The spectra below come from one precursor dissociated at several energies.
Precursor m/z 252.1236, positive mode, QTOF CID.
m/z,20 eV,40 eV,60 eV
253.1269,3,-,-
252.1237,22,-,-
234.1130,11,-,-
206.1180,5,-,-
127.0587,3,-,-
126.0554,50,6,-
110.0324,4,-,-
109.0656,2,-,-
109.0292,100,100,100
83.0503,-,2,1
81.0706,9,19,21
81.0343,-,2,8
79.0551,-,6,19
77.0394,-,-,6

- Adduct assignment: [M+H]+
- List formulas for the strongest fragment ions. 234.1130 C13H16NO3+; 126.0554 C6H8NO2+; 109.0292 C6H5O2+; 81.0706 C6H9+; 79.0551 C6H7+
- State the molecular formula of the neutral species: C13H17NO4
- SMILES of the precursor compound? C(=O)(NC1CCC(C(=O)O)CC1)c1occc1C
